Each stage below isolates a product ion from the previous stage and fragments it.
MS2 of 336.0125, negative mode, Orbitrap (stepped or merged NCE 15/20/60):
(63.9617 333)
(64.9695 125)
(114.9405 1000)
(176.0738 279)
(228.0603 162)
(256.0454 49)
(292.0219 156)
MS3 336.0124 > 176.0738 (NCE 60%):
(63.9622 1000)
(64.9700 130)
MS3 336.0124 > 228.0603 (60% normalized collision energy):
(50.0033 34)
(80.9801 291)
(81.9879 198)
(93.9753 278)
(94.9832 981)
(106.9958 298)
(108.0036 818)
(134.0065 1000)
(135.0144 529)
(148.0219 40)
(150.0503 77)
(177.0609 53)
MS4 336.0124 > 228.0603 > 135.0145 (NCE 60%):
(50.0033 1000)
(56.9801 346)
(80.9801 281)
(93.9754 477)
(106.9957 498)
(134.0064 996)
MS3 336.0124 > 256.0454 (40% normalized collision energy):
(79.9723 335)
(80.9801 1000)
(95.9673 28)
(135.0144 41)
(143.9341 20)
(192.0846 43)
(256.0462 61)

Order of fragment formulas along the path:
C12H15ClNO4S2- -(C5HClO2S)-> C7H14NO2S-
C12H15ClNO4S2- -(CHClO2)-> C11H14NO2S2-
Adduct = [M-H]-
Formula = C12H16ClNO4S2
Smiles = CC1CC(C)CN(S(=O)(=O)c2cc(C(=O)O)c(Cl)s2)C1
